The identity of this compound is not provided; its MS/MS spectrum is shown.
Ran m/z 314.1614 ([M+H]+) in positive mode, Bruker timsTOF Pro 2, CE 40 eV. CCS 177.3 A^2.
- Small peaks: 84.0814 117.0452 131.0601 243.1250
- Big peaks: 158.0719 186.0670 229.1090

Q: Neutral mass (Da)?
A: 313.1539
Q: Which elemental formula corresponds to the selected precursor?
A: C16H20N5O2+
Q: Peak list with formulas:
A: 229.1090 C12H13N4O+, 186.0670 C10H8N3O+, 158.0719 C9H8N3+
Q: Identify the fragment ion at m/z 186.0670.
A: C10H8N3O+
Q: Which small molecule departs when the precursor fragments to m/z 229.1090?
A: C4H7NO
Q: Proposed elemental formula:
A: C16H19N5O2
Q: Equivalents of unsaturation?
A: 10
Q: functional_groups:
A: amide, lactam, benzene ring, piperazine
Q: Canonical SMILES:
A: Cn1cnc(-c2ccc(C(=O)N3CCNC(=O)C3(C)C)cc2)n1
